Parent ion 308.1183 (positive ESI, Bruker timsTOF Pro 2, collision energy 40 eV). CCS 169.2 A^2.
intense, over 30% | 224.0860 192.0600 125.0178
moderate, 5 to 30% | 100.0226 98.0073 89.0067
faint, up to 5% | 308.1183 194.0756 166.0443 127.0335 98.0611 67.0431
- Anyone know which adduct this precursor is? [M+H]+
- Formula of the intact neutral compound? C13H17N5O2S
- What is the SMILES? COC1CC(c2nc(C)no2)N(c2nc(C3CC3)ns2)C1
